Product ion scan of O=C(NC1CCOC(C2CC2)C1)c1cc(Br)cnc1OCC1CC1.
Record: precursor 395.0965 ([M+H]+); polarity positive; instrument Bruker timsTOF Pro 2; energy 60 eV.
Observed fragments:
199.9352:999 79.0548:416 91.0549:393 171.9398:374 77.0393:313 105.0704:128 253.9811:82 81.0709:75 143.9449:65 92.0624:52 116.9336:24
CCS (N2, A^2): 188.3
